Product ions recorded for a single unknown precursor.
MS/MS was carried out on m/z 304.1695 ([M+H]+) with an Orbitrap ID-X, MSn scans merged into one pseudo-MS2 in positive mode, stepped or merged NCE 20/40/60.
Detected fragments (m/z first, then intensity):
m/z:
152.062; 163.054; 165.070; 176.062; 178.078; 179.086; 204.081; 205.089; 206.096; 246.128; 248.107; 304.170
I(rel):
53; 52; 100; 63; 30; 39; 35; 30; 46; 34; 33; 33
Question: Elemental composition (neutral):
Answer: C21H21NO
Question: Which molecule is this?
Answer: 3-(9H-fluoren-2-ylamino)-5,5-dimethylcyclohex-2-en-1-one
Question: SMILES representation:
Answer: CC1(C)CC(=O)C=C(Nc2ccc3c(c2)Cc2ccccc2-3)C1
